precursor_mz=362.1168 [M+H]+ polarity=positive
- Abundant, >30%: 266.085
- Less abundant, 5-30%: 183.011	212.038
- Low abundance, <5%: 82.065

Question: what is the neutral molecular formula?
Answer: C17H19N3O4S
Question: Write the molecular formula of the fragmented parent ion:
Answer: C17H20N3O4S+
Question: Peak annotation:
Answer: 266.085 C13H16NO3S+, 212.038 C9H10NO3S+, 183.011 C8H7O3S+
Question: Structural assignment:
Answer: c12cc(S(=O)(=O)N3CCCC(Oc4cccnn4)C3)ccc1OCC2
Question: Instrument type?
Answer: Orbitrap ID-X
Question: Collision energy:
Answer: NCE 20%
